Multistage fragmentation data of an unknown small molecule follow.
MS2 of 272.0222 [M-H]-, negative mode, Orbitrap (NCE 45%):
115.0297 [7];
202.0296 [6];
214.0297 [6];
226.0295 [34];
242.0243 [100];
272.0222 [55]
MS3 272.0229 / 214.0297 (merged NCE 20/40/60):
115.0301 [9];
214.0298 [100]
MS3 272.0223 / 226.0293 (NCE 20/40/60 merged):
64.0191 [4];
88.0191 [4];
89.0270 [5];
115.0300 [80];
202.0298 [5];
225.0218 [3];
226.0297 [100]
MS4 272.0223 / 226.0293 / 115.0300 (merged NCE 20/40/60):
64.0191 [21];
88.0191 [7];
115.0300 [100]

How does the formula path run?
C13H7ClN3O2-, minus NO2 gives C13H7ClN2-, minus C6H4Cl gives C7H3N2-
1. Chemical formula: C13H8ClN3O2
2. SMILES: O=[N+]([O-])c1ccc2nc(-c3ccc(Cl)cc3)[nH]c2c1
